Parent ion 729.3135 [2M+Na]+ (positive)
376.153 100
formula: C21H23NO4
instrument: Bruker timsTOF Pro 2
collision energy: 20 eV
ccs: 262.1
